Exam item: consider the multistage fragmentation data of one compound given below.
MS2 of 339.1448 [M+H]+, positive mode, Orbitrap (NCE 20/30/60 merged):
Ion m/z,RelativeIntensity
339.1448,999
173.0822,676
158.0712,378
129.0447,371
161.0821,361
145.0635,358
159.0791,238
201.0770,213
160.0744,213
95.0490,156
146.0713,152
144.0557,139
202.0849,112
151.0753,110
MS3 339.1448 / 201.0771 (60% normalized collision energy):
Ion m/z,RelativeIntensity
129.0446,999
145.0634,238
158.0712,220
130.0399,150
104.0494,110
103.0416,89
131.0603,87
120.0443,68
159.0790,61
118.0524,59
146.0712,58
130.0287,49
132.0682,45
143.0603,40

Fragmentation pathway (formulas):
C18H19N4O3+, minus C8H10O2 gives C10H9N4O+
1. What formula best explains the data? C18H18N4O3
2. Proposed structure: CCOc1ccccc1OCC(=O)NN=C1N=C(N)c2ccccc21
